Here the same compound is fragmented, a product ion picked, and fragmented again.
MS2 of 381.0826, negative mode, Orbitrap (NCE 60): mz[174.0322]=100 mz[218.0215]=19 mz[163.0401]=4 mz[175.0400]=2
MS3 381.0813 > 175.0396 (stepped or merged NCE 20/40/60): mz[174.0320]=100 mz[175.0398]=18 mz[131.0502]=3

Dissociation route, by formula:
C17H17O10- -(C7H10O7)-> C10H7O3-
Determine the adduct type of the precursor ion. [M-H]-. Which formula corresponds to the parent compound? C17H18O10. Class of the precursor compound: Organooxygen compounds / Carbohydrates and carbohydrate conjugates. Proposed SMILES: O=C(O)c1cc(O)c2cccc(O)c2c1OC1OC(CO)C(O)C(O)C1O.
